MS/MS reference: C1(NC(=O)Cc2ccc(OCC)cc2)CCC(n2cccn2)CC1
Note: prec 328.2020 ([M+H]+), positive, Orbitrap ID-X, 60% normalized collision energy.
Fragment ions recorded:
strong (>30%): 69.0444 81.0695 107.0488 135.0802
medium (5-30%): 56.0492 79.0539 98.0961 149.1072
